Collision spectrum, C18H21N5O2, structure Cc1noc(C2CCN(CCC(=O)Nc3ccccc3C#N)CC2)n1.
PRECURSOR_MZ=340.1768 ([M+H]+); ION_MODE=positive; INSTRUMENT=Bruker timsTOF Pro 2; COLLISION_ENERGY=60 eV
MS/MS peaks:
strong (>30%): 69.045 [C3H5N2+] 83.024 [C3H3N2O+] 96.081 [C6H10N+] 137.071 [C7H9N2O+] 180.114 [C9H14N3O+]
medium (5-30%): 68.050 [C4H6N+] 77.039 [C6H5+] 79.055 [C6H7+] 80.050 [C5H6N+] 81.034 [C5H5O+] 81.057 [C5H7N+] 83.061 [C4H7N2+] 94.066 [C6H8N+] 109.076 [C6H9N2+] 123.092 [C7H11N2+] 124.076 [C7H10NO+]
